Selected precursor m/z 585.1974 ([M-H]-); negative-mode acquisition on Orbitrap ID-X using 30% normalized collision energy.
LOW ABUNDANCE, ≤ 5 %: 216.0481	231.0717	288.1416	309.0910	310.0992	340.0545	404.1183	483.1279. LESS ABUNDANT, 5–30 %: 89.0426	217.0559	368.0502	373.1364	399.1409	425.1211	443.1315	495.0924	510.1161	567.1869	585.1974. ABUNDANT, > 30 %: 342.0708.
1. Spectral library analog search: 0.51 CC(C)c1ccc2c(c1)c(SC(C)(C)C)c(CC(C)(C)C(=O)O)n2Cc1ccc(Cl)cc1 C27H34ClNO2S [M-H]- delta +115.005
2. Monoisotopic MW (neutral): 586.2057
3. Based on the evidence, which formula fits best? C34H35ClN2O3S
4. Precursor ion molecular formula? C34H34ClN2O3S-
5. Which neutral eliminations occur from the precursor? H2O (water) to 567.1869
6. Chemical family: Organoheterocyclic compounds / Quinolines and derivatives
7. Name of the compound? Quiflapon
8. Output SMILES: CC(C)(C)Sc1c(CC(C)(C)C(=O)O)n(Cc2ccc(Cl)cc2)c2ccc(OCc3ccc4ccccc4n3)cc12
